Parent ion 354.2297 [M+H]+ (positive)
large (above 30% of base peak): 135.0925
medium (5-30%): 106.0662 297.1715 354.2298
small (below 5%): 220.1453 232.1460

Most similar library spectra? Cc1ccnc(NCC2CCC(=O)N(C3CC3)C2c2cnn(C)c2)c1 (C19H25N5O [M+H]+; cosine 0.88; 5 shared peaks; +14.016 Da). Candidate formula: C20H27N5O. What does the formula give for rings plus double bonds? 10. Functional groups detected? lactam; secondary amine; pyridine; pyrazole. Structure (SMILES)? Cn1cc(C2C(CNC(C)c3ccccn3)CCC(=O)N2C2CC2)cn1. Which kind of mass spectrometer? Bruker timsTOF Pro 2. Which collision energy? 20 eV. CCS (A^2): 184.7.
